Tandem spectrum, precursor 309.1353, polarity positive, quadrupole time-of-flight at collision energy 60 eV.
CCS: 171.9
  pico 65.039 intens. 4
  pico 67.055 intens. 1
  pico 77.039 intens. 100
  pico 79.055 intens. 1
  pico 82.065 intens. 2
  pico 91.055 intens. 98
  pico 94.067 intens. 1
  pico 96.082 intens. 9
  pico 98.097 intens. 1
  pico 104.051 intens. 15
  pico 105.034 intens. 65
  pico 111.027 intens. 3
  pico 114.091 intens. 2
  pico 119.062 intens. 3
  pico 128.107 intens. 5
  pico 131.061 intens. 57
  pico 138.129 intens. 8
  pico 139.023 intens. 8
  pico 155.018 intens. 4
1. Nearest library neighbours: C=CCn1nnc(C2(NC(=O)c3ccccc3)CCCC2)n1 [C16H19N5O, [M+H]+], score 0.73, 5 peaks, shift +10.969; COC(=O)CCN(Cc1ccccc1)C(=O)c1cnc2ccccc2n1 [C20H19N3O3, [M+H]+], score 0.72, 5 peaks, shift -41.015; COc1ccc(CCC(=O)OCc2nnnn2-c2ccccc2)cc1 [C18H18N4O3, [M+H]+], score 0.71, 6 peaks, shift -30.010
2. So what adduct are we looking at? [M+H]+
3. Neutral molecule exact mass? 308.1273
4. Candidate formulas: C17H16N4O2 (+2.3 ppm), C16H21ClN2O2 (-3.7 ppm), C12H17ClN8 (+5.0 ppm), C11H18F2N4O4 (-5.2 ppm), C10H21N4O5P (+10.0 ppm); 36 CHNOPSFCl formulas within 10 ppm
5. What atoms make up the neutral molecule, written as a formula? C17H16N4O2
6. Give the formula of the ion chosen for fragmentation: C17H17N4O2+
7. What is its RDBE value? 12
8. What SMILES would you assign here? O=C(CNC(=O)c1ccccc1)NCc1nc2ccccc2[nH]1
